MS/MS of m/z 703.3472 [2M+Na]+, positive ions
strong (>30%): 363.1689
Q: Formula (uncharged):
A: C20H24N2O3
Q: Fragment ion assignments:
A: 363.1689 C20H24N2NaO3+
Q: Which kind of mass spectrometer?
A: Bruker timsTOF Pro 2
Q: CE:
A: 40 eV
Q: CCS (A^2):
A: 244.4
